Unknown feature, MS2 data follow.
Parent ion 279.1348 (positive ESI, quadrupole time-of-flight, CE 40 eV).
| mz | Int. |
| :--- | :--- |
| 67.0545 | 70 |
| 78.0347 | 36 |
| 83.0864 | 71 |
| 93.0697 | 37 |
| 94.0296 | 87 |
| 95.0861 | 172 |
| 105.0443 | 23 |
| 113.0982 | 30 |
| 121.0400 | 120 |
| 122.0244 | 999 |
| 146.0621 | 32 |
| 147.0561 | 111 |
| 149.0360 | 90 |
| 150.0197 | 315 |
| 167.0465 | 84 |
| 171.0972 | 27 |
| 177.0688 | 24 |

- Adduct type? [M+H]+
- Neutral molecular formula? C14H18N2O4
- Structural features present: carboxylic acid, amide, pyridine
- Structure, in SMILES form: CC1(C)CC(NC(=O)c2cccc(C(=O)O)n2)CCO1
